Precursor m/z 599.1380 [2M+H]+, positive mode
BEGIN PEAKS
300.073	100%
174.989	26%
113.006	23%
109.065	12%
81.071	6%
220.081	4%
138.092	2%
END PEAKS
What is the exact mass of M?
299.0650
What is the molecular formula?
C13H17NO3S2
Any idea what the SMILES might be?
O=C(NCc1ccc(S(C)(=O)=O)s1)C1CC1C1CC1
Instrument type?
Bruker timsTOF Pro 2
Energy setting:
20/40/60 eV combined
Collision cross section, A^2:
222.8
